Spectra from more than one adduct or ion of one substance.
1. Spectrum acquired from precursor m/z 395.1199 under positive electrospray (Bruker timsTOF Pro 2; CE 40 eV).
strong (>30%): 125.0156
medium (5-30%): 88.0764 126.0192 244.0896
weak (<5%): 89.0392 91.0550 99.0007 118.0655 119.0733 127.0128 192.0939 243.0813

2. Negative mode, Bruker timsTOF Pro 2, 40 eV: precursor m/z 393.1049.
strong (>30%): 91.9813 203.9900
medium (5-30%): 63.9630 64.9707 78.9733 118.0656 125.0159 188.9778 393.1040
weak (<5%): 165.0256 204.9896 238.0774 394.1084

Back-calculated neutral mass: 394.1126 from 395.1199 as [M+H]+; 394.1122 from 393.1049 as [M-H]-.
{"formula": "C19H23ClN2O3S", "fragments": "from the [M+H]+ precursor, 125.0156 C7H6Cl+, 119.0733 C8H9N+, 88.0764 C4H10NO+", "smiles": "O=S(=O)(Cc1cccc(Cl)c1)NCC(c1ccccc1)N1CCOCC1"}
